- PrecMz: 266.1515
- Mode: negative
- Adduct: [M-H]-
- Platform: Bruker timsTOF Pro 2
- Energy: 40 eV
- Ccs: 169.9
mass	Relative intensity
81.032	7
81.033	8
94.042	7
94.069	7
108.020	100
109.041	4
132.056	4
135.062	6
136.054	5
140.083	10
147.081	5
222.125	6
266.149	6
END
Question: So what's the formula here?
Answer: C13H21N3O3
Question: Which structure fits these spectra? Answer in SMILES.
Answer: COCCn1cc(NC(=O)C2CCOC(C)C2)cn1
